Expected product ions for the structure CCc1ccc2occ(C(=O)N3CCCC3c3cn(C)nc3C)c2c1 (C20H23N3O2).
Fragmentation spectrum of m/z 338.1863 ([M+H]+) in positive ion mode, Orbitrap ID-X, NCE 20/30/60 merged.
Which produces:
- big peaks (>30%): 165.0657 / 173.0596 [C11H9O2+]
- mid-size peaks (5-30%): 150.0420 / 242.1178 [C15H16NO2+] / 338.1867 [C20H24N3O2+]
- small peaks (<5%): 91.0539 [C7H7+] / 115.0539 [C9H7+] / 117.0694 [C9H9+] / 149.1071 [C9H13N2+] / 151.0499 / 158.0356 / 161.0961
